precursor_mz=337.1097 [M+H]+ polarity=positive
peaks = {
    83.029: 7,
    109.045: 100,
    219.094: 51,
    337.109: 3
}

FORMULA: C18H13FN4O2
RDBE: 14
SMILES: N#Cc1c[nH]c(C(=O)Nc2cccn(Cc3ccc(F)cc3)c2=O)c1
INSTRUMENT: Bruker timsTOF Pro 2
COLLISION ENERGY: 20/40/60 eV combined
CCS: 184.6
